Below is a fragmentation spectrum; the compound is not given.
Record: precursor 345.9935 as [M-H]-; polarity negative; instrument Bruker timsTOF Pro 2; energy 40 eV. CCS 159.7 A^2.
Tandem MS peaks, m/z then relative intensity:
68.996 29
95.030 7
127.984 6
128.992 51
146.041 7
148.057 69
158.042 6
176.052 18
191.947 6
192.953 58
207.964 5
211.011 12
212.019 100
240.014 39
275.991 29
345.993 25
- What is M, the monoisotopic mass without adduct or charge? 347.0006
- Ion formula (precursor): C11H9ClF4NO3S-
- Which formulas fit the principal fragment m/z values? 275.991 C10H8ClFNO3S-; 240.014 C10H7FNO3S-; 212.019 C9H7FNO2S-; 207.964 C6H4ClFNO2S-; 192.953 C6H3ClFO2S-; 128.992 C6H3ClF-; 95.030 C6H4F-; 68.996 CF3-
- What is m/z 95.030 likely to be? C6H4F-
- Going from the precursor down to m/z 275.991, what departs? CHF3
- Molecular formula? C11H10ClF4NO3S
- Total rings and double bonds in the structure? 5
- What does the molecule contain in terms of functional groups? sulfonamide, benzene ring, trifluoromethyl, aryl fluoride, aryl chloride
- In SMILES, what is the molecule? O=S(=O)(NC1(C(F)(F)F)CCOC1)c1ccc(F)cc1Cl
